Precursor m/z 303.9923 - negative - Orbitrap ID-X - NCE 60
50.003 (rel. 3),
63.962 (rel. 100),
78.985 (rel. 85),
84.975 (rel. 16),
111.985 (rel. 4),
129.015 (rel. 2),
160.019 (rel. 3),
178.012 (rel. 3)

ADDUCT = [M-H]-
NEUTRAL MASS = 304.9992
FORMULA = C11H9F2NO3S2
RDBE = 7
SMILES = CS(=O)(=O)Nc1sccc1Oc1ccc(F)cc1F
